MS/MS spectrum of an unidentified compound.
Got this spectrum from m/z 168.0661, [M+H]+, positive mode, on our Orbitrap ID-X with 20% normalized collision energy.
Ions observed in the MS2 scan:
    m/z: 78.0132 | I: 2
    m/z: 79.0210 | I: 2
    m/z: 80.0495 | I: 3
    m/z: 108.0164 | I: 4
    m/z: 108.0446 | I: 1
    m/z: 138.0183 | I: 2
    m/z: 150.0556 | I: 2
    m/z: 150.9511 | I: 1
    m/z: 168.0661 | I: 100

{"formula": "C8H9NO3", "smiles": "n1c(C2CC2)oc(C)c1C(=O)O"}
